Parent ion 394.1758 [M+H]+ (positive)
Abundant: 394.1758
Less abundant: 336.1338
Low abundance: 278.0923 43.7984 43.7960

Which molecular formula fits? C22H23N3O4
Determine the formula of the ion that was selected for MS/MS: C22H24N3O4+
Assigned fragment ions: 336.1338 C19H18N3O3+
What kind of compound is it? Organoheterocyclic compounds > Diazanaphthalenes > Benzodiazines
Predicted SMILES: C#Cc1cccc(Nc2ncnc3cc(OCCOC)c(OCCOC)cc23)c1
What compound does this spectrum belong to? Erlotinib
Instrument: Orbitrap ID-X
Energy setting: NCE 20%
